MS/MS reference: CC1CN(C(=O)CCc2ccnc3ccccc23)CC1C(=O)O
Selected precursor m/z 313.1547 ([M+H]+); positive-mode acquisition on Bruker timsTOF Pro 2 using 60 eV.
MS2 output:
30-100%: 156.081 [C11H10N+] / 154.065 [C11H8N+]
5-30%: 155.073 [C11H9N+] / 128.057 / 143.073 [C10H9N+] / 129.068
0-5%: 127.055 [C10H7+] / 130.067 [C9H8N+] / 142.065 [C10H8N+] / 115.055
